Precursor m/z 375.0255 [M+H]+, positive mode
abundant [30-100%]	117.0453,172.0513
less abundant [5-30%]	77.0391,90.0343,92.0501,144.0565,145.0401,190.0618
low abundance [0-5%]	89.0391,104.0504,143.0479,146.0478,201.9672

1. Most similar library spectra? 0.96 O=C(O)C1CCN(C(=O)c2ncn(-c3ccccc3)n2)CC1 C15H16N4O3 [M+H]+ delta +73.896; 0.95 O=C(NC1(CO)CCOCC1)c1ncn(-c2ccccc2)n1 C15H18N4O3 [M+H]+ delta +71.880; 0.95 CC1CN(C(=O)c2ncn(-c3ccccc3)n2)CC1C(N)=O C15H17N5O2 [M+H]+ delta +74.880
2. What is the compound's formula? C16H12BrFN4O
3. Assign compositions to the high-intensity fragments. 172.0513 C9H6N3O+, 77.0391 C6H5+
4. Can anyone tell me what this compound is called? N-(4-bromo-2-fluorophenyl)-N-methyl-1-phenyl-1H-1,2,4-triazole-3-carboxamide
5. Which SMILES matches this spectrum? Brc1ccc(N(C)C(=O)c2ncn(-c3ccccc3)n2)c(F)c1
6. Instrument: Bruker timsTOF Pro 2
7. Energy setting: 60 eV
8. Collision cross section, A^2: 172.2
